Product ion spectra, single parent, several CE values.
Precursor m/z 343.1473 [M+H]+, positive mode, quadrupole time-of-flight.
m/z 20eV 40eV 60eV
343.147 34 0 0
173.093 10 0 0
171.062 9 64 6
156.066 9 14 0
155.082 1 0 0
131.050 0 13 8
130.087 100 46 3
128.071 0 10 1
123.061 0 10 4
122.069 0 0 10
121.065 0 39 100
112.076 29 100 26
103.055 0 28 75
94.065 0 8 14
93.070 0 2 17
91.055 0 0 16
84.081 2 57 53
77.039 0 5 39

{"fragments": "171.062 C9H9F2O+, 130.087 C6H12NO2+, 128.071 C6H10NO2+, 123.061 C8H8F+, 112.076 C6H10NO+, 103.055 C8H7+, 94.065 C6H8N+, 93.070 C7H9+", "formula": "C16H20F2N2O4", "smiles": "CC(NC(=O)N1CCC(C(=O)O)CC1)c1cccc(OC(F)F)c1"}
